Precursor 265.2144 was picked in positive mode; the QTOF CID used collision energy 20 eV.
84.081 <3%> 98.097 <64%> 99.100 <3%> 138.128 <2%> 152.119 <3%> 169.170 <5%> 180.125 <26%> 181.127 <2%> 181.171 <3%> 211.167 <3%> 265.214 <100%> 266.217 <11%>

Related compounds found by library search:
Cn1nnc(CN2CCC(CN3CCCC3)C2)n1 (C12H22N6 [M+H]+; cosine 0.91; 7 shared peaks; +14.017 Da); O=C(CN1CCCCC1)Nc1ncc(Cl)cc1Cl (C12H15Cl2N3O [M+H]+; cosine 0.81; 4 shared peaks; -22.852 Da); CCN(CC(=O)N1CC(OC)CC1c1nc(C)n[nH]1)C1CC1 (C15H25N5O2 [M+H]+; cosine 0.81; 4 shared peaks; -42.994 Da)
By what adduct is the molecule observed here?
[M+H]+
Theoretical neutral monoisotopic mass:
264.2062
Formula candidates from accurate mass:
C10H25FN6O (-1.0 ppm), C15H27F3 (+2.4 ppm), C13H24N6 (+3.3 ppm); 7 CHNOPSFCl formulas within 10 ppm
Formula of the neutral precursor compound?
C13H24N6
Q: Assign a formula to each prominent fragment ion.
181.171 C11H21N2+, 180.125 C8H14N5+, 169.170 C10H21N2+, 98.097 C6H12N+
Top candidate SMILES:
c1(CN2CCC(CN(C)CC3CC3)C2)nnn(C)n1
